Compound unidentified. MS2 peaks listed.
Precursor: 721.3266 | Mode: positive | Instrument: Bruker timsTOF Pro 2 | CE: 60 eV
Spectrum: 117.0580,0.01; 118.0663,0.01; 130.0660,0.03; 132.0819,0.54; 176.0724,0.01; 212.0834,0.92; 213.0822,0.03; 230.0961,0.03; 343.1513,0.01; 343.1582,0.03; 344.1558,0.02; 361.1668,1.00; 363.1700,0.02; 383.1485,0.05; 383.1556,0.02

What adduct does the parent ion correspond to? [2M+H]+. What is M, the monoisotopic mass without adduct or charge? 360.1586. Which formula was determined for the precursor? C42H41N8O4+. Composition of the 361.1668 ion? C21H21N4O2+. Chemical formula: C21H20N4O2. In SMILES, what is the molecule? O=C(c1nc(C2CC2)n(-c2ccccc2)n1)N1CC(CO)c2ccccc21.
